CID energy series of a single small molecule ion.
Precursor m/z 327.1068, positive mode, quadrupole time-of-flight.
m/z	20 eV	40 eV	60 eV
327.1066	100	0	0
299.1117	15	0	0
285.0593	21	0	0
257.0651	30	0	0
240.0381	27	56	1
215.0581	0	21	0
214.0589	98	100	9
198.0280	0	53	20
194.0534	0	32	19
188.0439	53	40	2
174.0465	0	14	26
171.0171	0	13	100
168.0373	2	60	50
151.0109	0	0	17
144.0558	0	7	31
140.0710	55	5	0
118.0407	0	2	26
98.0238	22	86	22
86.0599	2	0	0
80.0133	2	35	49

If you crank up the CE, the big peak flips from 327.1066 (C14H14F3N4O2+) to 171.0171 (C7H2F3N2+).
Q: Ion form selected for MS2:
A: [M+H]+
Q: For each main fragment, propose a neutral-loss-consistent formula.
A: 299.1117 C13H14F3N4O+; 285.0593 C11H8F3N4O2+; 257.0651 C10H8F3N4O+; 240.0381 C10H5F3N3O+; 215.0581 C10H7N4O2+; 214.0589 C9H7F3N3+; 198.0280 C8H3F3N3+; 188.0439 C7H5F3N3+
Q: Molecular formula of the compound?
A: C14H13F3N4O2
Q: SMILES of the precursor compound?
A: C(C)(C)N1C(=O)CC(Nc2nc(C(F)(F)F)ccc2C#N)C1=O
